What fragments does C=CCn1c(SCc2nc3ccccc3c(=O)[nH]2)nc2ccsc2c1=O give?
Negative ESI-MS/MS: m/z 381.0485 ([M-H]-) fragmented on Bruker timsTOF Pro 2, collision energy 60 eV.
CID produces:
[65.998,2]|[81.976,36]|[89.014,3]|[102.034,3]|[107.991,6]|[117.046,6] (C7H5N2-)|[121.994,4] (C5H2N2S-)|[139.963,81]
[140.961,2]|[141.044,5]|[150.996,4] (C6H3N2OS-)|[158.048,15] (C9H6N2O-)|[159.057,100] (C9H7N2O-)|[181.962,33] (C6H2N2OS2-)|[182.971,4] (C6H3N2OS2-)|[184.051,7]
[188.004,2]|[189.013,18] (C9H5N2OS-)|[223.000,11] (C9H7N2OS2-)
CCS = 192.9
